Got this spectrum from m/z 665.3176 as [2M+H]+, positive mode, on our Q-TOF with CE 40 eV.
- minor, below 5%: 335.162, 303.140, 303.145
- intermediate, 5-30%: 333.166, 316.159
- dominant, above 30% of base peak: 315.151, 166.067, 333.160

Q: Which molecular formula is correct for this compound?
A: C18H21FN2O3
Q: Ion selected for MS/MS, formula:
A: C36H43F2N4O6+
Q: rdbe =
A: 9
